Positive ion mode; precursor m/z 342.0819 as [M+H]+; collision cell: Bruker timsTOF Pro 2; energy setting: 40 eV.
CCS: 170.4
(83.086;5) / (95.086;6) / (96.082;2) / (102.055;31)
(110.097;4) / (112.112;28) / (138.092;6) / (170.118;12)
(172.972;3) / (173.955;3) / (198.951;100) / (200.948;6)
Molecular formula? C14H20BrN3O2. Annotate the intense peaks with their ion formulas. 198.951 C6H4BrN2O+; 170.118 C9H16NO2+; 112.112 C7H14N+. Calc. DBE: 6. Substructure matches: methoxy, urea, pyridine, aryl bromide. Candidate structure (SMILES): n1ccc(NC(=O)N2CCCC(C)(OC)CC2)c(Br)c1.
